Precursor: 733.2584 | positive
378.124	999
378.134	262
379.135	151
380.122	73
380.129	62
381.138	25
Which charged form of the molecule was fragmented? [2M+Na]+
Monoisotopic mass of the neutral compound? 355.1354
Molecular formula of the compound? C19H21N3O2S
MS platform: Bruker timsTOF Pro 2
Collision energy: 40 eV
CCS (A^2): 261.7
